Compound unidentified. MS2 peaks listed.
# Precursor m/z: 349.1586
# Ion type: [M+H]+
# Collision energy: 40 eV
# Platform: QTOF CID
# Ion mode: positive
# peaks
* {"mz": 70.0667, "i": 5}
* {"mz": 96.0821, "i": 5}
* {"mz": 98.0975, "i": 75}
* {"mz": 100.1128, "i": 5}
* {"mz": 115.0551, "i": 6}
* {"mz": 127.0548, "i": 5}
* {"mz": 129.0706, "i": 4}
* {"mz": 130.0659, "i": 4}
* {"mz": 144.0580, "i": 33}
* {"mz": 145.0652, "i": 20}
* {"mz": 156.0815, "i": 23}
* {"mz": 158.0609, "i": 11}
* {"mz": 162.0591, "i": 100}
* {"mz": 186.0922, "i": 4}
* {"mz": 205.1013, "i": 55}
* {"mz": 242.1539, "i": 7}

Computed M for [M+H]+: 349.1586 - 1.0073 = 348.1513
Of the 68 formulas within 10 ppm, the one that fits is C18H24N2O3S (+1.6 ppm, RDBE 8).
Key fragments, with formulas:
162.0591 C6H12NO2S+, loss of C12H13NO
156.0815 C11H10N+, loss of C7H15NO3S
145.0652 C10H9O+, loss of C8H16N2O2S
144.0580 C10H8O+, loss of C8H17N2O2S
98.0975 C6H12N+, loss of C12H13NO3S
Structural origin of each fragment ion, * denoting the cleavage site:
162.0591 *S(=O)(=O)N1CCCCCC1
145.0652 *Oc1cccc2ccccc12
144.0580 *Oc1cccc2ccccc12
98.0975 *N1CCCCCC1
In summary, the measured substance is O=S(=O)(NCCOc1cccc2ccccc12)N1CCCCCC1, of composition C18H24N2O3S.
